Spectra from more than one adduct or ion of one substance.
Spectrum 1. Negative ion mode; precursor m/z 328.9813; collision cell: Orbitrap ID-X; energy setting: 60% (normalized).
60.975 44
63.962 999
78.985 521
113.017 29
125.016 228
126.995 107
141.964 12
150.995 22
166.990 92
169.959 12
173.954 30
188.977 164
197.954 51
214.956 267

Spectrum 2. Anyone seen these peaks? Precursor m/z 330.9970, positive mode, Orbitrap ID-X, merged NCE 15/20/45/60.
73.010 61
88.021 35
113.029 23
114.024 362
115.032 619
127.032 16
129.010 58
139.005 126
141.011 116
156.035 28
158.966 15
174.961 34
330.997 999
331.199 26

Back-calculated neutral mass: 329.9886 from 328.9813 as [M-H]-; 329.9897 from 330.9970 as [M+H]+.
Formula: C12H11ClN2O3S2
Identify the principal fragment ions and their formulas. from the [M-H]- precursor, 214.956 C8H4ClO3S-, 197.954 C8H3ClO2S-, 78.985 CH3O2S-, 63.962 O2S-, 60.975 CHOS-
Enter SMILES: Cc1csc(NC(=O)CS(=O)(=O)c2ccc(Cl)cc2)n1
